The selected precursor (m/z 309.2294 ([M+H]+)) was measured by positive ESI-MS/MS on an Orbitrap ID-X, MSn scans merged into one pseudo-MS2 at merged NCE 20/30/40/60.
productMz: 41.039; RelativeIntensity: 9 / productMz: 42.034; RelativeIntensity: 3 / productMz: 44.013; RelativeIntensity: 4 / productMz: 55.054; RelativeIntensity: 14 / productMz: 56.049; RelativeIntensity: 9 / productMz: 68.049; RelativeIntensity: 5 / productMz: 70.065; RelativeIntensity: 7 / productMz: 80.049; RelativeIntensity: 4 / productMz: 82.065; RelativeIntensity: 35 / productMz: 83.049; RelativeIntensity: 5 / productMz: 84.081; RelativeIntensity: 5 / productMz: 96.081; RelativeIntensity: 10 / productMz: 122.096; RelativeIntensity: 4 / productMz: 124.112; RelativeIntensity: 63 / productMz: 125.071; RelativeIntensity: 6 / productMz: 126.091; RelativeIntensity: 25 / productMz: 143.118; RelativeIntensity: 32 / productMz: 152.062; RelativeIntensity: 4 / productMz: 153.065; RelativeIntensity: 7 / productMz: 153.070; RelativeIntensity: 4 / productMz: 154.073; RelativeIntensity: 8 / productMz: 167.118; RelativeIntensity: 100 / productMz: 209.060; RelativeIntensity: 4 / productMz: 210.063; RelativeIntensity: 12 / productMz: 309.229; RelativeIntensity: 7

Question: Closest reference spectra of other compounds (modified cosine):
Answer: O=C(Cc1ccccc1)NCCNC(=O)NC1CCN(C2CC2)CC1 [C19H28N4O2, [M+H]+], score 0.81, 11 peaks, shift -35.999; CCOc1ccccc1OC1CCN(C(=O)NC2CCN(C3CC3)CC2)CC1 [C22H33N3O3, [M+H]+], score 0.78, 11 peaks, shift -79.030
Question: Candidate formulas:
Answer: C9H28N10S (+0.7 ppm), C13H29FN4O3 (-0.8 ppm), C14H33N2O3P (-2.5 ppm), C16H28N4O2 (+2.9 ppm); 5 CHNOPSFCl formulas within 5 ppm
Question: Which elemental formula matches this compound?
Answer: C16H28N4O2
Question: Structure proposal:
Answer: C1CN(C(=O)NC2CCN(C3CC3)CC2)CCC1CC(N)=O
